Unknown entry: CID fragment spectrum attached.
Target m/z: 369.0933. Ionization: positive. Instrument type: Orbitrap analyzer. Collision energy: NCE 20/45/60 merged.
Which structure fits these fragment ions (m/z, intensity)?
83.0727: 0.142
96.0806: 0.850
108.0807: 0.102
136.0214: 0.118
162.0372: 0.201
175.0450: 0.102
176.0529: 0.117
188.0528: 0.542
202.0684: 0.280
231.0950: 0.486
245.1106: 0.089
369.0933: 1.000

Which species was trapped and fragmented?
[M+H]+
Top-ranked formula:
C16H20N2O4S2
Predicted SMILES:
O=C(O)CS(=O)(=O)CCN1CCC(c2nc3ccccc3s2)CC1
